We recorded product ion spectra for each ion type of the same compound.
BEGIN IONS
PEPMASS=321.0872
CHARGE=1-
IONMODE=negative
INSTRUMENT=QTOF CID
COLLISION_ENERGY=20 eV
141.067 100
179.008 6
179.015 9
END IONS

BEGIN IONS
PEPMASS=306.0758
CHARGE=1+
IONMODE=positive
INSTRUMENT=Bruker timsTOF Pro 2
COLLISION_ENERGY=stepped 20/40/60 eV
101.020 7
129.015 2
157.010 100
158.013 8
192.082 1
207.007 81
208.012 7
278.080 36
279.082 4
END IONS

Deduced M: 322.0945 from 321.0872 as [M-H]-, 322.0951 from 306.0758 as [M+H-NH3]+.
Q: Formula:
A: C13H14F4N2O3
Q: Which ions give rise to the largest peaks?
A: from the [M-H]- precursor, 141.067 C6H9N2O2-
Q: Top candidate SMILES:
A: CC(C)C(NC(=O)c1c(F)cc(OC(F)F)cc1F)C(N)=O
